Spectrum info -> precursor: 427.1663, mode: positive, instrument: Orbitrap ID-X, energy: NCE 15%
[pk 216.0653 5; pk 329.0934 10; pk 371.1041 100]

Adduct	[M+H]+
Formula	C23H23FN2O5
Fragments	371.1041 C19H16FN2O5+, 329.0934 C17H14FN2O4+, 216.0653 C12H10NO3+
Groups	ester; amide; methoxy; benzene ring; indole; aryl fluoride
Smiles	COc1ccc2c(c1)c(C(=O)Nc1cc(C(=O)OC(C)(C)C)ccc1F)cn2C(C)=O
Name	CBP/p300-IN-1
